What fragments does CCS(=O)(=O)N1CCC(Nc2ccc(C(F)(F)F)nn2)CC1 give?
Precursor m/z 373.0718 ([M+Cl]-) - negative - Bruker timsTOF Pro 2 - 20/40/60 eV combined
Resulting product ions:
mz,intensity
113.0055,4
161.0312,3
162.0251,5
216.0727,2
245.1037,52
337.0961,100
373.0734,26
